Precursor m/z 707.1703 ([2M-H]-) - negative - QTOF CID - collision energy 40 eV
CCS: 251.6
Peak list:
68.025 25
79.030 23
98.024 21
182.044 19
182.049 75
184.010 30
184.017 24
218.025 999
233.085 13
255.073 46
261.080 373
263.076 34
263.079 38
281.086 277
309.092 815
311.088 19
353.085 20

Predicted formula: C15H16ClFN4O3. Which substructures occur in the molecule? carboxylic acid; amide; benzene ring; aryl fluoride; aryl chloride. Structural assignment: CC(C)C(NC(=O)Cn1cc(C(=O)O)nn1)c1ccc(Cl)cc1F.
